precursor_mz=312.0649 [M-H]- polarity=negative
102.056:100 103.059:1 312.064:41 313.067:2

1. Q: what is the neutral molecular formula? C14H16ClNO5
2. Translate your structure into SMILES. CC(C)(NC(=O)Cc1cc(Cl)c2c(c1)OCCO2)C(=O)O
3. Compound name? 2-[2-(8-chloro-2,3-dihydro-1,4-benzodioxin-6-yl)acetamido]-2-methylpropanoic acid
4. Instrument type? Bruker timsTOF Pro 2
5. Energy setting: 20 eV
6. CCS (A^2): 180.9
